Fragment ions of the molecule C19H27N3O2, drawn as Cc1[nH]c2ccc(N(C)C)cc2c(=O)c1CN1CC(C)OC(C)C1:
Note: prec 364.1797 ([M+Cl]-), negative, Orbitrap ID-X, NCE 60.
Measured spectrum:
328.2023 32 C19H26N3O2-
313.1792 12 C18H23N3O2-
246.1001 20
214.1102 100
213.1034 9 C13H13N2O-
199.0867 35 C12H11N2O-
